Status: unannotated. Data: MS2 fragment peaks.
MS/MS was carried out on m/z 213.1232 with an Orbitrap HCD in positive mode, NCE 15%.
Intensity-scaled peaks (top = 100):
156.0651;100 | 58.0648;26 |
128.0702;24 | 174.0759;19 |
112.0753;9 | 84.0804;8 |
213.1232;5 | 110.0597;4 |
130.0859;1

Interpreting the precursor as [M+H]+ gives M = 213.1232 - 1.0073, i.e. 212.1159 Da.
Tolerance 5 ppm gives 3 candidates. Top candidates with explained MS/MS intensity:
C8H18F2N2S +0.2 ppm, 70%
C10H16N2O3 -0.8 ppm, 90%
C5H17ClN6O +3.2 ppm, 14%
Evidence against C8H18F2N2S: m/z 128.0702 is matched only by C6H10NO2+ from C10H16N2O3.
Note: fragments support C10H16N2O3 best. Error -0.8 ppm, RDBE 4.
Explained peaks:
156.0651 C7H10NO3+, loss of C3H7N
128.0702 C6H10NO2+, loss of C4H7NO
112.0753 C6H10NO+, loss of C4H7NO2
84.0804 C5H10N+, loss of C5H7NO3; tetrahydropyridinium (piperidine type)
58.0648 C3H8N+, loss of C7H9NO3
Confirmed: C1CC1NC(=O)N1CCC(C(=O)O)CC1 (C10H16N2O3).
